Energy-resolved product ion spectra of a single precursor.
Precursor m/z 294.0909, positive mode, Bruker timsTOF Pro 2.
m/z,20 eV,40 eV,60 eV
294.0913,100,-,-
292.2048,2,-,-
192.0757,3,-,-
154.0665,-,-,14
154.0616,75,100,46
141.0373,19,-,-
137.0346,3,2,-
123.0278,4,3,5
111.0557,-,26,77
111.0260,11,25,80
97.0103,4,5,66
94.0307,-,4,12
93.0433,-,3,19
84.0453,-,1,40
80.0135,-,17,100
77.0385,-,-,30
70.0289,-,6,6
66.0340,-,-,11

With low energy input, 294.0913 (C13H16N3O3S+) is the prominent product ion; with high energy input, 80.0135 (C4H2NO+) is.
Fragmented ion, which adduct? [M+H]+. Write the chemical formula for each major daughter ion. 154.0616 C6H8N3O2+, 141.0373 C7H9OS+, 111.0557 C5H7N2O+, 111.0260 C6H7S+, 97.0103 C5H5S+, 93.0433 C5H5N2+, 84.0453 C4H6NO+, 80.0135 C4H2NO+. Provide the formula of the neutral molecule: C13H15N3O3S. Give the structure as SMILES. Cn1nc(C(=O)NC(CCO)c2cccs2)ccc1=O. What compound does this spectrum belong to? N-[3-hydroxy-1-(thiophen-2-yl)propyl]-1-methyl-6-oxo-1,6-dihydropyridazine-3-carboxamide.
